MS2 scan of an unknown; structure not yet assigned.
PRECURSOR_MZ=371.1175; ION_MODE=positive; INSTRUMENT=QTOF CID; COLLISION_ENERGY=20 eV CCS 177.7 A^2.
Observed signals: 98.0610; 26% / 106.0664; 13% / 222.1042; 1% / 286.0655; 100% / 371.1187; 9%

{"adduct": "[M+H]+", "precursor_ion": "C18H19N4O3S+", "fragments": "286.0655 C14H12N3O2S+; 106.0664 C7H8N+; 98.0610 C5H8NO+", "formula": "C18H18N4O3S", "rdbe": "12", "groups": "lactam, aniline nitrogen, sulfonamide, benzene ring, pyridine", "smiles": "C1CCN(Cc2ccc(NS(=O)(=O)c3c[nH]c4ncccc34)cc2)C1=O"}
